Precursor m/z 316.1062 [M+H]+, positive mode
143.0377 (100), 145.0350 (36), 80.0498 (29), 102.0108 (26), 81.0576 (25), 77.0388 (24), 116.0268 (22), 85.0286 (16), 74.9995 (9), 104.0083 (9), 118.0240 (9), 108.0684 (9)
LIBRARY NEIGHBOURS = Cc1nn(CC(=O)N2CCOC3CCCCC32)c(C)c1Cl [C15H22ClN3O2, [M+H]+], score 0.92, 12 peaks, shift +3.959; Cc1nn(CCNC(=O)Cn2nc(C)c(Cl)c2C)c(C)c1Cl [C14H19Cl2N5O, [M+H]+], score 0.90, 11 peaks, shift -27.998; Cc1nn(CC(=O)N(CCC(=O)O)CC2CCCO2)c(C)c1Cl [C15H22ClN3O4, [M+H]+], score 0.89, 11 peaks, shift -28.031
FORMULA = C13H18ClN3O4
SMILES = OC(=O)CC1CN(C(=O)Cn2nc(C)c(Cl)c2C)CCO1
INSTRUMENT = Bruker timsTOF Pro 2
COLLISION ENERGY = 60 eV
CCS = 168.9
